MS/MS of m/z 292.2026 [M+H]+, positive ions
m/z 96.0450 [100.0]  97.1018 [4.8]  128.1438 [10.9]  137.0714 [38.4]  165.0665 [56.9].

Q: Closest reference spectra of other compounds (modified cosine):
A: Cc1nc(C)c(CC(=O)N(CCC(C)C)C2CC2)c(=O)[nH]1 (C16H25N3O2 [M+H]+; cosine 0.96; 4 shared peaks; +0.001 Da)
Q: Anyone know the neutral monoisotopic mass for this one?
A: 291.1947
Q: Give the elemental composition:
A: C16H25N3O2
Q: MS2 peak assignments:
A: 165.0665 C8H9N2O2+; 137.0714 C7H9N2O+; 128.1438 C8H18N+; 97.1018 C7H13+; 96.0450 C5H6NO+
Q: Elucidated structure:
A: Cc1nc(C)c(CC(=O)N(C)CC2CCCCC2)c(=O)[nH]1
Q: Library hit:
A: N-(cyclohexylmethyl)-2-(2,4-dimethyl-6-oxo-1,6-dihydropyrimidin-5-yl)-N-methylacetamide
Q: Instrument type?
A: Bruker timsTOF Pro 2
Q: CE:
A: 40 eV
Q: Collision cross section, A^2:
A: 173.1
